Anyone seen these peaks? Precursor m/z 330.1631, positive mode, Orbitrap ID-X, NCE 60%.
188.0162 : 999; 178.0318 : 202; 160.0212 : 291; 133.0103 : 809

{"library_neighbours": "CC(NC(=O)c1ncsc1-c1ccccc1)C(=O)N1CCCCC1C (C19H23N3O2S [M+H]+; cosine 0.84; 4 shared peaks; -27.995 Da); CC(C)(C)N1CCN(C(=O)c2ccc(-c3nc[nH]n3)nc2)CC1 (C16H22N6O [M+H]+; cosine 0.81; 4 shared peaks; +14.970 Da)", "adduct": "[M+H]+", "formula": "C18H23N3OS", "fragments": "188.0162 C10H6NOS+, 160.0212 C9H6NS+", "smiles": "CC(C)CN1CCN(C(=O)c2ccc(-c3cccs3)nc2)CC1", "name": "1-(2-METHYLPROPYL)-4-[6-(THIOPHEN-2-YL)PYRIDINE-3-CARBONYL]PIPERAZINE"}
